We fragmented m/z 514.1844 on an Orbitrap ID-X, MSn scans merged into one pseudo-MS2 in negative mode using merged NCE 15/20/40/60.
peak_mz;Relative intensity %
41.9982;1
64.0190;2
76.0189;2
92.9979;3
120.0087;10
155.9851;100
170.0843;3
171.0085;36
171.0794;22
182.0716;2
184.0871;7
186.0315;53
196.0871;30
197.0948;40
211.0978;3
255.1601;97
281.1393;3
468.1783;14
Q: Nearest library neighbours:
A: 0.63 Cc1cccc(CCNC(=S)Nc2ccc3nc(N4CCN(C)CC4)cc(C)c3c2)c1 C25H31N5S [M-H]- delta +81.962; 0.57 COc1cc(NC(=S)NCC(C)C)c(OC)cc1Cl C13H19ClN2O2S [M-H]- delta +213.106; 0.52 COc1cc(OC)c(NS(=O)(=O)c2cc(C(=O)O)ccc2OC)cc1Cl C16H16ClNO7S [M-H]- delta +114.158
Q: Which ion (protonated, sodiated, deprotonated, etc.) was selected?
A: [M+HCOO]-
Q: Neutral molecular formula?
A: C24H28ClN5O3
Q: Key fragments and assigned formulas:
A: 468.1783 C24H27ClN5O3-; 196.0871 C12H10N3-; 184.0871 C11H10N3-; 171.0794 C10H9N3-
Q: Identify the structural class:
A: Organoheterocyclic compounds > Diazinanes > Piperazines
Q: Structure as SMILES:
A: COc1cc(OC)c(NC(=O)Nc2ccc3nc(N4CCN(C)CC4)cc(C)c3c2)cc1Cl
Q: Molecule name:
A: 1-(5-chloro-2,4-dimethoxyphenyl)-3-[4-methyl-2-(4-methylpiperazin-1-yl)quinolin-6-yl]urea
